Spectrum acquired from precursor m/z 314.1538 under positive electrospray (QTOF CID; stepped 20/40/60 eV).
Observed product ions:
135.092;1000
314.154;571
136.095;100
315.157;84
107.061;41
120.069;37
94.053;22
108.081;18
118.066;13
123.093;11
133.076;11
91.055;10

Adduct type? [M+H]+. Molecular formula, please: C14H23N3O3S. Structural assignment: O=S(=O)(CC1CCOCC1)NCc1cn2c(n1)CCCC2.
